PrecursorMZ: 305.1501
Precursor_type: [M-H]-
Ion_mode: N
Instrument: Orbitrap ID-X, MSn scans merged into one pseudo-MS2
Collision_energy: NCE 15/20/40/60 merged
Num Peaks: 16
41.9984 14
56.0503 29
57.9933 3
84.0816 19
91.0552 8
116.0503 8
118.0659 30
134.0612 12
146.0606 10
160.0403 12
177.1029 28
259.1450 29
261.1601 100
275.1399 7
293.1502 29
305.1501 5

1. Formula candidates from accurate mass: C14H24F2N2OS (-1.2 ppm), C16H22N2O4 (-1.9 ppm), C11H22F4N2O3 (+2.4 ppm), C17H23FN2S (+2.5 ppm); 12 CHNOPSFCl formulas within 5 ppm
2. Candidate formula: C16H22N2O4
3. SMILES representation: Cc1cccc(C(NC(=O)N(C)C2CCOCC2)C(=O)O)c1
